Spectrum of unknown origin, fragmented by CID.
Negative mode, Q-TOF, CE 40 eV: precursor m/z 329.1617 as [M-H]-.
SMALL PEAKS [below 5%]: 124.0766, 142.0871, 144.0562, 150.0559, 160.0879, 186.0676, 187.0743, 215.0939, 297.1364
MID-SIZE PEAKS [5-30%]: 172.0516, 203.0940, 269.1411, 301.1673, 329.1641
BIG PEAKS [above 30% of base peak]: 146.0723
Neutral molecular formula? C17H22N4O3
Functional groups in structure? amide; lactam; methoxy; pyridine; imidazole
Enter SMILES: COC1CCCCN(CC(=O)Nc2ccc3nc(C)cn3c2)C1=O
